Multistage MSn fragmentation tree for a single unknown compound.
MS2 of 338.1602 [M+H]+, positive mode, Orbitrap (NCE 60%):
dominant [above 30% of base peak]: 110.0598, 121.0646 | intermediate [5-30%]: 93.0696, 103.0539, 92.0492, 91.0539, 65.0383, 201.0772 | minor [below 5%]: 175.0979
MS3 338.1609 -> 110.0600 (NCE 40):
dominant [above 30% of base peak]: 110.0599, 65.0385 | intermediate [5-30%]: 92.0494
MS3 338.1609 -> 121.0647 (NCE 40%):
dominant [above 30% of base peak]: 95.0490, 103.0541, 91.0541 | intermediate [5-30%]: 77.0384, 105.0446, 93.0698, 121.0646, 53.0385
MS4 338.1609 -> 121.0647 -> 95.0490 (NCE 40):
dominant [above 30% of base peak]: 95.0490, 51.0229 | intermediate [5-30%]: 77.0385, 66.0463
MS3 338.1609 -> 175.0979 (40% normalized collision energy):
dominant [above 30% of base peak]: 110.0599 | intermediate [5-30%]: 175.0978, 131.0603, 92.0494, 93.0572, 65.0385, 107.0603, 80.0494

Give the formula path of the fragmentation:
C18H20N5O2+ -(C10H11N5O)-> C8H9O+ -(C2H2)-> C6H7O+
C18H20N5O2+ -(C9H9NO2)-> C9H11N4+
Q: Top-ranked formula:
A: C18H19N5O2
Q: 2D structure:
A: O=C(NCCc1ccc(O)cc1)Nc1ccn(Cc2ccccn2)n1
